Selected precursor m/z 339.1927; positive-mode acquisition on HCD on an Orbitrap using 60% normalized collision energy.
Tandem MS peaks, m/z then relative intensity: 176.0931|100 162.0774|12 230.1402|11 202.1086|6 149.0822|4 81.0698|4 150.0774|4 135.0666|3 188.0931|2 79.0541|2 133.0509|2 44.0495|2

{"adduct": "[M+H]+", "neutral_mass": "338.1855", "candidate_formulas": "C18H22N6O (-0.3 ppm), C13H22F4N6 (+3.6 ppm), C15H28F2N2O2S (+4.3 ppm); 19 CHNOPSFCl formulas within 5 ppm", "formula": "C18H22N6O", "groups": "pyridine, piperidine, imidazole, pyrimidine", "smiles": "Cc1cccc(OCC2CCCN(c3ncnc4c3ncn4C)C2)n1"}
